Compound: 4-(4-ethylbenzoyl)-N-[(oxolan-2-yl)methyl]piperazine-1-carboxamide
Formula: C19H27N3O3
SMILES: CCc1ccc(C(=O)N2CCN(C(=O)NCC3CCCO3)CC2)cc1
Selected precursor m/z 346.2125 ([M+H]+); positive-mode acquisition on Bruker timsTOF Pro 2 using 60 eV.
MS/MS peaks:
#M/Z	Abundance	Ion
77.039	293	C6H5+
79.055	457	C6H7+
103.055	376	C8H7+
105.070	756	C8H9+
133.065	1000	C9H9O+
